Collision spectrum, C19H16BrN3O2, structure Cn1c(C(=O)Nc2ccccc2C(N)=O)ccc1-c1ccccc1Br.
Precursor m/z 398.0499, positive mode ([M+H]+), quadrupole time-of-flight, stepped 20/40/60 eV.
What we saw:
# Major (over 30%)
70.065 192.964 236.006 261.989 [C12H9BrNO+] 273.107 [C18H13N2O+]
# Moderate (5 to 30%)
75.018 177.045 214.109
